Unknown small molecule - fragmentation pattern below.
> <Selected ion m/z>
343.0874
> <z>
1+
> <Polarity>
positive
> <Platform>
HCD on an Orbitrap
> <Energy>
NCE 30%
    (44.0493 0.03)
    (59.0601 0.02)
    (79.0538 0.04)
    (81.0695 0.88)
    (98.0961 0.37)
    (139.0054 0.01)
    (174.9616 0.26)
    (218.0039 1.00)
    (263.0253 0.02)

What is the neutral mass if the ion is [M+H-H2O]+? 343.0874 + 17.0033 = 360.0907 Da.
The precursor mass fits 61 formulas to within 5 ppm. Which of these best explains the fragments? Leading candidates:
C14H21N2O5PS -0.5 ppm, 100%
C13H17FN4O5S +0.9 ppm, 100%
C15H21ClN2O4S -1.0 ppm, 100%
C10H22Cl2N6O2S +1.4 ppm, 100%
Fragment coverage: C15H21ClN2O4S equals C14H21N2O5PS. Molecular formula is C15H21ClN2O4S (-1.0 ppm, RDBE 6).
Fragment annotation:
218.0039 C8H9ClNO2S+, loss of C7H11NO
174.9616 C6H4ClO2S+, loss of C9H16N2O
98.0961 C6H12N+, loss of C9H8ClNO3S
81.0695 C6H9+, loss of C9H11ClN2O3S
79.0538 C6H7+, loss of C9H13ClN2O3S
44.0493 C2H6N+, loss of C13H14ClNO3S
The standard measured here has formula C15H21ClN2O4S and structure CC(NS(=O)(=O)c1ccc(Cl)cc1)C(=O)NCC1(O)CCCC1.
